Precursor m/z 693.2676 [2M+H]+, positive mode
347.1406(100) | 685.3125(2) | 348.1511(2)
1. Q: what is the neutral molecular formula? C16H18F4N2O2
2. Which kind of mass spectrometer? Bruker timsTOF Pro 2
3. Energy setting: 20 eV
4. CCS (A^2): 249.3
